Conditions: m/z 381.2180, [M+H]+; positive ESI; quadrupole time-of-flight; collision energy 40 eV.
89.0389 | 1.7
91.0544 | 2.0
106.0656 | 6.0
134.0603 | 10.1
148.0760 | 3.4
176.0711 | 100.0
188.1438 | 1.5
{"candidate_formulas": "C23H28N2O3 (+1.9 ppm), C20H32ClF3O (+3.5 ppm), C11H25F5N8O (+9.4 ppm); 53 CHNOPSFCl formulas within 10 ppm", "formula": "C23H28N2O3", "rdbe": "11", "smiles": "CC(=O)NCc1ccc(C(=O)N2CCCC(CO)(Cc3ccccc3)C2)cc1"}
